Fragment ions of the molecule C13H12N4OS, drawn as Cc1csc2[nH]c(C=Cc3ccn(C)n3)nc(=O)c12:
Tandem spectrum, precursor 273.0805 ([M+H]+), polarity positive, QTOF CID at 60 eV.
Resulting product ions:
# +++ (above 30% of base peak)
134.0721, 107.0610, 85.0107, 80.0497, 68.0498
# ++ (5-30%)
140.0175, 135.0567, 119.0480, 117.0449, 112.0217, 105.0443, 93.0450, 92.0376, 90.0343, 83.0604, 79.0543, 79.0286, 78.0336, 77.0386, 66.0344
Ion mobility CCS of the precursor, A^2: 163.6
